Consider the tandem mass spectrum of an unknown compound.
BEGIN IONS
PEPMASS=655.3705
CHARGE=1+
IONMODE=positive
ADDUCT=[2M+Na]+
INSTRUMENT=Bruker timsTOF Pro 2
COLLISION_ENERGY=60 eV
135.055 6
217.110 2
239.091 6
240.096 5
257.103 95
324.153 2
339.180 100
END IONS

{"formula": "C17H24N4O2", "smiles": "C1CCCC(n2c(=O)c(NC(=O)c3cccn3C)c(C)n2C)C1"}
